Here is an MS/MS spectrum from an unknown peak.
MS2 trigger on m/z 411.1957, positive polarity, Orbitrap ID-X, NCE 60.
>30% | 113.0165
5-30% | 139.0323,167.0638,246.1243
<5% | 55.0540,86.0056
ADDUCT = [M+H]+
FORMULA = C21H26N6OS
GROUPS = amide, benzene ring, piperidine, thiazole
SMILES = Cc1nc(C(=O)NC2CCN(c3nccs3)CC2)nn1-c1ccccc1C(C)C
